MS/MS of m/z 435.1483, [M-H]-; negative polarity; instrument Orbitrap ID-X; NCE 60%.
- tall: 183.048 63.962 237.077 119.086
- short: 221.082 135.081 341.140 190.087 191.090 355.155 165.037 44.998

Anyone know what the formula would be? C23H24N4O3S
Translate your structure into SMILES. c1(OC)ccc2nc(-c3ccc(C)c(NS(=O)(=O)c4cc(C)c(C)cc4C)c3)cn2n1
